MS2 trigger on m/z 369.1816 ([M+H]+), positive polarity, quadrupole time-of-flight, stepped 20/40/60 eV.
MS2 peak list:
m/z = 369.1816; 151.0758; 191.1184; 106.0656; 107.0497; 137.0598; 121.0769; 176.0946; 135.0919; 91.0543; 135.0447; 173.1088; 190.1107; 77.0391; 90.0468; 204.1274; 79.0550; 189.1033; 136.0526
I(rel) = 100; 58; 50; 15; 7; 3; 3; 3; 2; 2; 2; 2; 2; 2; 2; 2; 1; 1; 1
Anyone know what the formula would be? C21H24N2O4. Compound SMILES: C(=O)(Cc1ccc(OC)c(OC)c1)Nc1ccc(N2CCCC2=O)c(C)c1.
